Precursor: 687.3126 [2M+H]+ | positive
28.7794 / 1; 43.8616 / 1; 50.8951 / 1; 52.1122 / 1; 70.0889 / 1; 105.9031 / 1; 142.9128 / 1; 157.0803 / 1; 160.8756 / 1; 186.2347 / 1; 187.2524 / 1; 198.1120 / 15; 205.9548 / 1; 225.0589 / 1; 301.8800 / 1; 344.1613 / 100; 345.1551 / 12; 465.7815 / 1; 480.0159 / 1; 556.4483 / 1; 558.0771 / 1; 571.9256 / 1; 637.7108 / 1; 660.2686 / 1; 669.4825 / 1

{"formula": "C18H21N3O4", "fragments": "344.1613 C18H22N3O4+, 198.1120 C10H16NO3+", "smiles": "CC(C(=O)N1CC2COCCC2(C(=O)O)C1)n1cnc2ccccc21", "instrument": "Bruker timsTOF Pro 2", "collision_energy": "20/40/60 eV combined", "ccs": "257.0"}
